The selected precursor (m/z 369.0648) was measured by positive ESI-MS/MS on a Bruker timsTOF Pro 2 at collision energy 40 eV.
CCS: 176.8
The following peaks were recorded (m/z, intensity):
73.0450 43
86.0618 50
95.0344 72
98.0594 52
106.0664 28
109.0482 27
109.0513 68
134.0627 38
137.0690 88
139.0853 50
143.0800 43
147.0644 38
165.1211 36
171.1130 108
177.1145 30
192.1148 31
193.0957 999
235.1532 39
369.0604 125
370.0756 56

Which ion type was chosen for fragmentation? [M+Na]+
Calculate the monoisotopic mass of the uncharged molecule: 346.0754
Proposed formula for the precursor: C14H19ClN2NaO4S+
Fragmentation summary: 193.0957 C8H14N2NaO2+, 171.1130 C8H15N2O2+, 137.0690 C5H10N2NaO+
m/z 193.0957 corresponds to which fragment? C8H14N2NaO2+
Single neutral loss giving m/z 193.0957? C6H5ClO2S
What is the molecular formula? C14H19ClN2O4S
Rings/DBs: 6
Can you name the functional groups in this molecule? amide; benzene ring; aryl chloride
Structure, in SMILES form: CN(C)C(=O)CN(C)C(=O)CCS(=O)(=O)c1ccccc1Cl
